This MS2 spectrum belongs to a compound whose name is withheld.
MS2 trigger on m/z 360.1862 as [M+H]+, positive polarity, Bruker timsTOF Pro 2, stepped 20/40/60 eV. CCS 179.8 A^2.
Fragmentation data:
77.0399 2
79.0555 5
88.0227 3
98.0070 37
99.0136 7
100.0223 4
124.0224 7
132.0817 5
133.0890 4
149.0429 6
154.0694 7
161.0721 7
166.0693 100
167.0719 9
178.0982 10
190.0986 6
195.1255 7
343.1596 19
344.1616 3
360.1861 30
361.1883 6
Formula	C18H25N5OS
Smiles	NC(=O)c1cnn2c1CC(CNCc1cnc(C3CCCC3)s1)CC2
Name	5-({[(2-cyclopentyl-1,3-thiazol-5-yl)methyl]amino}methyl)-4H,5H,6H,7H-pyrazolo[1,5-a]pyridine-3-carboxamide
